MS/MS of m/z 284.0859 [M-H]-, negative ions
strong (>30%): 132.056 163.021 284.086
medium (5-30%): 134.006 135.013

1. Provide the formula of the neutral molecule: C15H15N3OS
2. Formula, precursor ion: C15H14N3OS-
3. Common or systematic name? 3-({[4-(hydroxymethyl)phenyl]methyl}sulfanyl)-5,6-dimethylpyridazine-4-carbonitrile
4. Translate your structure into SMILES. C(Sc1nnc(C)c(C)c1C#N)c1ccc(CO)cc1
5. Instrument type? Bruker timsTOF Pro 2
6. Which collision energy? 20 eV
7. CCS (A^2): 169.7
